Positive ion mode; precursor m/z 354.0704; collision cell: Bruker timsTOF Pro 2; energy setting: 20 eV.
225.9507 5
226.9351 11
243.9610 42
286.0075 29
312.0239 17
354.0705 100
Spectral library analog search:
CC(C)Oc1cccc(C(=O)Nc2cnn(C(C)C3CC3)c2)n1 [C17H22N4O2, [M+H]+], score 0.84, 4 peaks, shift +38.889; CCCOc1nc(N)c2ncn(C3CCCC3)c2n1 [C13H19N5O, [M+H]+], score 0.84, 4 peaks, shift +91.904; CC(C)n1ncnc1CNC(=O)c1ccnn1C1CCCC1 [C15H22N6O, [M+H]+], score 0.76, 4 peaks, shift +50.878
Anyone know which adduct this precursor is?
[M+H]+
What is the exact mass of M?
353.0627
State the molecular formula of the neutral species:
C16H20BrNO3
Best-matching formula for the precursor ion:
C16H21BrNO3+
Rings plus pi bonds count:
7
What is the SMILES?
CC(C)N(CC1CCC1)C(=O)c1cc(Br)cc(C(=O)O)c1
